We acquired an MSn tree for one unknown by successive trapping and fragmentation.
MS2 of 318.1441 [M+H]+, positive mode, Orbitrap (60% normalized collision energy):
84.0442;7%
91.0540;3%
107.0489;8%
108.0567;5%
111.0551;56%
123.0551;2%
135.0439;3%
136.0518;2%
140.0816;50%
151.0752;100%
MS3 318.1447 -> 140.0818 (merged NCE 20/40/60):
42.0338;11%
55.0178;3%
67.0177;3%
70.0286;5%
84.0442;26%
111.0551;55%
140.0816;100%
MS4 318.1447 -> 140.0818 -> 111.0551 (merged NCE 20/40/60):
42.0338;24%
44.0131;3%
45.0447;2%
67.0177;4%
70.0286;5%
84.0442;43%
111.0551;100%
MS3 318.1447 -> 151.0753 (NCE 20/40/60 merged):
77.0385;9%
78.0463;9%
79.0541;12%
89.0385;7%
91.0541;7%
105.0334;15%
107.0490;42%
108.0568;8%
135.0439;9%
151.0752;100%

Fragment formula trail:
C16H20N3O4+ -(C10H10O3)-> C6H10N3O+ -(CH3N)-> C5H7N2O+
C16H20N3O4+ -(C7H9N3O2)-> C9H11O2+
Q: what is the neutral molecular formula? C16H19N3O4
Structure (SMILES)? COc1ccc(CC(=O)NCc2nc(=O)cc(C)[nH]2)cc1OC
